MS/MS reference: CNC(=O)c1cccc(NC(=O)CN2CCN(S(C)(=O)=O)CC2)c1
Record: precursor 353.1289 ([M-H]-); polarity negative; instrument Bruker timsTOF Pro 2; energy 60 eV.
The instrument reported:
strong (>30%): 92.0499 93.9971 149.0722
medium (5-30%): 63.9614 78.9726 78.9850 82.0293 91.9798 92.0539 104.0489 118.0277 118.0313 125.0742 132.0457 175.0554 189.0647 275.1485
weak (<5%): 61.9716 64.9699 189.0701
